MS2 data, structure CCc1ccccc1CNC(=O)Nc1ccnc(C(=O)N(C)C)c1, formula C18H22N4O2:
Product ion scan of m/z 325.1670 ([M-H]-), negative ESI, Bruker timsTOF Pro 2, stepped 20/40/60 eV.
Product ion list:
<5%: m/z 325.168 [C18H21N4O2-]
5-30%: m/z 92.038 [C5H4N2-] 93.047 [C5H5N2-] 149.060
>30%: m/z 164.083 [C8H10N3O-]
